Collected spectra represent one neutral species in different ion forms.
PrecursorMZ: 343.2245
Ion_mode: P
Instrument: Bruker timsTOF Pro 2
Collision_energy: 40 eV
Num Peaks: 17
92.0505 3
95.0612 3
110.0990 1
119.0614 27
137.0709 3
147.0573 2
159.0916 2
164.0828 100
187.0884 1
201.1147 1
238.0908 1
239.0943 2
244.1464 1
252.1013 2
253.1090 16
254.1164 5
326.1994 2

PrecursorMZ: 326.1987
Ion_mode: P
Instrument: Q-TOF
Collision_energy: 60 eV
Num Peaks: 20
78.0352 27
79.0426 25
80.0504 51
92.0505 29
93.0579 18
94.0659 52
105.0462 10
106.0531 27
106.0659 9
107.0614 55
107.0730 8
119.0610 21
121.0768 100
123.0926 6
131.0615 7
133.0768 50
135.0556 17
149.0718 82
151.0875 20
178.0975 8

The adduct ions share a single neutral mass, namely 342.2172 from 343.2245 as [M+H]+; 342.2180 from 326.1987 as [M+H-NH3]+.
1. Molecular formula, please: C18H26N6O
2. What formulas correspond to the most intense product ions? from the [M+H]+ precursor, 254.1164 C14H14N4O+, 253.1090 C14H13N4O+, 164.0828 C8H10N3O+, 119.0614 C7H7N2+, 95.0612 C5H7N2+
3. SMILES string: CN(CC1CCCN(C)C1c1ccnn1C)c1ccnc(C(N)=O)c1
